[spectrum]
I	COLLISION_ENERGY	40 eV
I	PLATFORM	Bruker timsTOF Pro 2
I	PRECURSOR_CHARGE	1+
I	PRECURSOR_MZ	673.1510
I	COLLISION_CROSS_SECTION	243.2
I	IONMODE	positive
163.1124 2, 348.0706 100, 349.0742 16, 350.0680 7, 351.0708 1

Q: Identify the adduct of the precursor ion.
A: [2M+Na]+
Q: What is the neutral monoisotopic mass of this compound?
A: 325.0806
Q: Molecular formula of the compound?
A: C15H19NO3S2
Q: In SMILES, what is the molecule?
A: Cc1ccc(CNS(=O)(=O)c2ccsc2)c(OC(C)C)c1
